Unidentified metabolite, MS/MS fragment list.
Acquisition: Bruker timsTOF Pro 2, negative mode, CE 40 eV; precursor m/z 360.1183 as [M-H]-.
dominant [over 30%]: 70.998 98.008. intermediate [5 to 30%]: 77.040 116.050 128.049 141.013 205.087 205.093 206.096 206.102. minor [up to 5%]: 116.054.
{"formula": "C21H19N3OS", "groups": "amide, benzene ring, indole, thiazole", "smiles": "c12ccccc1c(C(CNC(=O)c1scnc1C)c1ccccc1)c[nH]2", "name": "N-[2-(1H-indol-3-yl)-2-phenylethyl]-4-methyl-1,3-thiazole-5-carboxamide"}
